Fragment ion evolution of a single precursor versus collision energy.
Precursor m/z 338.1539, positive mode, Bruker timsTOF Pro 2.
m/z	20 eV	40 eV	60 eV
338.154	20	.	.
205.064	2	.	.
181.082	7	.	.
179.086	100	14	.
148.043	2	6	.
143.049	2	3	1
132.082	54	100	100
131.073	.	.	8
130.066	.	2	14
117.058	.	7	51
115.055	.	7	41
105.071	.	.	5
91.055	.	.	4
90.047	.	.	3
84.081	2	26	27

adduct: [M+H]+
fragments: 132.082 C9H10N+, 130.066 C9H8N+, 117.058 C8H7N+, 115.055 C9H7+, 84.081 C5H10N+
formula: C16H23N3O3S
smiles: CNS(=O)(=O)C1CCCN(C(=O)C2(N)Cc3ccccc3C2)C1
